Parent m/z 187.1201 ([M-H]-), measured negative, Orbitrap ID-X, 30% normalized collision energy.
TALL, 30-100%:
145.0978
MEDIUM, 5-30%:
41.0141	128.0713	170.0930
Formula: C7H16N4O2
Precursor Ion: C7H15N4O2-
Neutral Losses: H3N (ammonia) to 170.0930
Class: Organic acids and derivatives > Carboxylic acids and derivatives > Amino acids, peptides, and analogues
Np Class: Amino acids and Peptides; Small peptides
Name: L-Homoarginine
Smiles: NC(N)=NCCCCC(N)C(=O)O
